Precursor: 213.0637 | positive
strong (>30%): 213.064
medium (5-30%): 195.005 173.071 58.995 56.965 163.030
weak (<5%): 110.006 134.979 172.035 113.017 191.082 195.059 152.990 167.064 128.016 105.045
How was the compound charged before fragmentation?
[M+Na]+
MolecularFormula:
C10H10N2O2
Fragment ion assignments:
173.071 C10H9N2O+
SMILES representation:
Cc1cc(C)n2ccc(C(=O)O)c2n1
What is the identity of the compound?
2,4-dimethylpyrrolo[1,2-a]pyrimidine-8-carboxylic acid
Instrument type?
Orbitrap ID-X, MSn scans merged into one pseudo-MS2
Collision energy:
merged NCE 20/30/40/60
